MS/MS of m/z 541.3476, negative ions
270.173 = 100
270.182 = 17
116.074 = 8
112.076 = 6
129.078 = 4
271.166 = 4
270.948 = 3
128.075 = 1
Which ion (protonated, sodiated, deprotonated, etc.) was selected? [2M-H]-
What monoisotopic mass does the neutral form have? 271.1784
Which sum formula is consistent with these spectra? C14H25NO4
Write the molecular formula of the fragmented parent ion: C28H49N2O8-
Suggested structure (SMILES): C(OC1CCCC(C)C1)C(=O)NC(C(=O)O)C(C)C
Compound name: 3-methyl-2-{2-[(3-methylcyclohexyl)oxy]acetamido}butanoic acid
MS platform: Bruker timsTOF Pro 2
Collision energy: 40 eV
CCS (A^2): 231.2
